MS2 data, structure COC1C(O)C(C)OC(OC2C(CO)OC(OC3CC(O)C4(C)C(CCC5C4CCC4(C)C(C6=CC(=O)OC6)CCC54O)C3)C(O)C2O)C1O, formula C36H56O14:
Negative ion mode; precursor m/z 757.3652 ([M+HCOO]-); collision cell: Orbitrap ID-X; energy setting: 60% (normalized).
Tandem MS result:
mass	relative abundance	Annotation
59.0135	55	C2H3O2-
71.0135	100	C3H3O2-
73.0292	30	C3H5O2-
83.0137	21	C4H3O2-
85.0292	68	C4H5O2-
101.0241	42	C4H5O3-
113.0241	23	C5H5O3-
389.2328	23	C23H33O5-
